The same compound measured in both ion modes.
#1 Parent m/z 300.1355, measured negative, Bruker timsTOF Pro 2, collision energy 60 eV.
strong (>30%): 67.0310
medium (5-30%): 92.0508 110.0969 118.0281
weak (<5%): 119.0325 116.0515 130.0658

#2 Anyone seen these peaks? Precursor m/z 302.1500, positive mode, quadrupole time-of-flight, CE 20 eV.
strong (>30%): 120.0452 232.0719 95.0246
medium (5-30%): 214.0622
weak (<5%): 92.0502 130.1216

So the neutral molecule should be 301.1428 from 300.1355 as [M-H]-; 301.1427 from 302.1500 as [M+H]+.
Formula	C16H19N3O3
Fragments	from the [M-H]- precursor, 118.0281 C7H4NO-; 92.0508 C6H6N-; 67.0310 C3H3N2-
Smiles	CCC(CC)n1nccc1C(=O)Nc1cccc(C(=O)O)c1
Name	3-[1-(pentan-3-yl)-1H-pyrazole-5-amido]benzoic acid
